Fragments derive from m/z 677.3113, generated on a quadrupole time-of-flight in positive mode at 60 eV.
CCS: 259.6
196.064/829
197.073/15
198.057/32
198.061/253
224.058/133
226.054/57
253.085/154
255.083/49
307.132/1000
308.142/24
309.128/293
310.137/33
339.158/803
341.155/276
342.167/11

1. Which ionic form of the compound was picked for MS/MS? [2M+H]+
2. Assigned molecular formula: C16H23ClN4O2
3. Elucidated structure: COC1CCN(C(=O)c2nc(N3CCCCC3)ncc2Cl)CC1
4. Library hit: 5-chloro-4-(4-methoxypiperidine-1-carbonyl)-2-(piperidin-1-yl)pyrimidine
